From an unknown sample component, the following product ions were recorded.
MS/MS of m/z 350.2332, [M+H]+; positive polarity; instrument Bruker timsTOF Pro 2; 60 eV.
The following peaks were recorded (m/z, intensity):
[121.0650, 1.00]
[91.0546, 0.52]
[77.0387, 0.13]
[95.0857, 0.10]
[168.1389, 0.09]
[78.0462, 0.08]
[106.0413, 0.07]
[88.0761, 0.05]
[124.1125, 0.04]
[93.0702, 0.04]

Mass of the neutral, [M+H]+ basis: 350.2332 - 1.0073 = 349.2259 Da
Q: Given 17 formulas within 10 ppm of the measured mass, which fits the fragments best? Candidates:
C20H31NO4 +1.8 ppm, 100%
C21H27N5 -2.1 ppm, 43%
C18H28FN5O -5.3 ppm, 100%
C20H32ClN3 -7.3 ppm, 94%
C16H27N7O2 +9.5 ppm, 100%
Although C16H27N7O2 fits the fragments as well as C20H31NO4 does, the formula is C20H31NO4 (+1.8 ppm, RDBE 6).
Here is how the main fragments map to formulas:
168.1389 C10H18NO+, loss of C10H14O3
124.1125 C8H14N+, loss of C12H18O4
121.0650 C8H9O+, loss of C12H23NO3
106.0413 C7H6O+, loss of C13H26NO3
95.0857 C7H11+, loss of C13H21NO4
91.0546 C7H7+, loss of C13H25NO4; benzyl/tropylium
88.0761 C4H10NO+, loss of C16H22O3
78.0462 C6H6+, loss of C14H26NO4
77.0387 C6H5+, loss of C14H27NO4; phenyl
Here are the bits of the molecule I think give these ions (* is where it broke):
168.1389 *CN1CCOC2(CCCCC2)C1
121.0650 *Cc1cccc(OC)c1
106.0413 *c1cccc(OC)c1
95.0857 *CC1(*)CCCCC1
Confirmed: COc1cccc(COCC(O)CN2CCOC3(CCCCC3)C2)c1 (C20H31NO4).
